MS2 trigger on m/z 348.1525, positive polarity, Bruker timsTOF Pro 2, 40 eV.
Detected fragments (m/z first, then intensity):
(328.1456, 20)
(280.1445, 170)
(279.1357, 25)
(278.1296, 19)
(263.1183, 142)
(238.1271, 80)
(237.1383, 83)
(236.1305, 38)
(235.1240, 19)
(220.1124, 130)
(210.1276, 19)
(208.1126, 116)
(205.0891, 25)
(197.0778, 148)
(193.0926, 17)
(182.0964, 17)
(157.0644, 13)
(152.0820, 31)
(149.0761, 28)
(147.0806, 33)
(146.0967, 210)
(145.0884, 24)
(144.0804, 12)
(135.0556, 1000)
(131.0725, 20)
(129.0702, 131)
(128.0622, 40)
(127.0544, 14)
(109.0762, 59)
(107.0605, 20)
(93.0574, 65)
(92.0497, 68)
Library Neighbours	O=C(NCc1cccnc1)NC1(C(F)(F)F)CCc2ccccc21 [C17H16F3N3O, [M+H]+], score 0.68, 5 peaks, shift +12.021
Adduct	[M+H]+
Formula	C18H19F2N3O2
Name	3-[6-(difluoromethoxy)-1,2,3,4-tetrahydronaphthalen-1-yl]-1-[(pyridin-3-yl)methyl]urea
Smiles	O=C(NCc1cccnc1)NC1CCCc2cc(OC(F)F)ccc21
